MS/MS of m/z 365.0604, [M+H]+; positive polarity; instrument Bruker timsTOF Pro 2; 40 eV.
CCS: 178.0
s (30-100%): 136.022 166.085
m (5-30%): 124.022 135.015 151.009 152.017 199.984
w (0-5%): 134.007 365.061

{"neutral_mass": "364.0527", "precursor_ion": "C14H16F3N2O2S2+", "fragments": "199.984 C7H6NO2S2+, 166.085 C7H11F3N+", "formula": "C14H15F3N2O2S2", "rdbe": "7", "groups": "sulfonamide; pyridine; piperidine; thiophene; trifluoromethyl", "smiles": "CC1C(C(F)(F)F)CCCN1S(=O)(=O)c1cnc2ccsc2c1"}
